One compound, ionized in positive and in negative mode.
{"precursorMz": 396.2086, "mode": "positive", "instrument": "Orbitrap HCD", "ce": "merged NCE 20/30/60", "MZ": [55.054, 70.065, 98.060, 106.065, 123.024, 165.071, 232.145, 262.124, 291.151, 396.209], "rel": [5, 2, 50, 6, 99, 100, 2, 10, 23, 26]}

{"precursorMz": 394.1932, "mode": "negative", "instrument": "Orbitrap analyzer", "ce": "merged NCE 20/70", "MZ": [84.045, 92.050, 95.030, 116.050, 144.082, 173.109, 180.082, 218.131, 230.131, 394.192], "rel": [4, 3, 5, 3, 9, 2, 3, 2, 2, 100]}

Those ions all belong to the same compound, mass 395.2013 from 396.2086 as [M+H]+; 395.2005 from 394.1932 as [M-H]-.
1. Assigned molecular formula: C23H26FN3O2
2. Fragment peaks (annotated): from the [M+H]+ precursor, 291.151 C16H20FN2O2+; 262.124 C15H17FNO2+; 165.071 C10H10FO+; 123.024 C7H4FO+; 98.060 C5H8NO+
3. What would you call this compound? spiperone
4. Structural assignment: O=C(CCCN1CCC2(CC1)C(=O)NCN2c1ccccc1)c1ccc(F)cc1
